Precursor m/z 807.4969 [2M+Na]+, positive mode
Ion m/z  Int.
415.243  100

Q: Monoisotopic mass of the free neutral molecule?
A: 392.2536
Q: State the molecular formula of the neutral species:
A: C19H32N6O3
Q: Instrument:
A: Bruker timsTOF Pro 2
Q: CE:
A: 40 eV
Q: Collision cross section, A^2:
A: 267.8
